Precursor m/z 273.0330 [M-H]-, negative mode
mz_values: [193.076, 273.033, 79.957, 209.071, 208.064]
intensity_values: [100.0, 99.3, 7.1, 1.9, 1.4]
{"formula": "C13H10N2O3S", "fragments": "193.076 C13H9N2-; 79.957 O3S-", "neutral_losses": "O3S (sulfur trioxide) to 193.076", "diagnostic_ions": "79.957 = SO3 radical anion", "class": "Organoheterocyclic compounds > Benzimidazoles > Phenylbenzimidazoles", "name": "Ensulizole", "smiles": "O=S(=O)(O)c1ccc2nc(-c3ccccc3)[nH]c2c1", "instrument": "Orbitrap ID-X", "collision_energy": "merged NCE 20/45/60"}
